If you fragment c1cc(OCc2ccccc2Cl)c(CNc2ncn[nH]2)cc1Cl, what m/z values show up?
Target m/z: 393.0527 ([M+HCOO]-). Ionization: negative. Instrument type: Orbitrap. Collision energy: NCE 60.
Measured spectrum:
Big peaks, above 30% of base peak: 44.9976,82.0278 [C2H2N4-],118.0291 [C7H4NO-],186.0537 [C9H6N4O-],205.0276 [C9H6ClN4-] | Mid-size peaks, 5-30%: 95.0356 [C3H3N4-],185.0459 [C9H5N4O-],203.0119
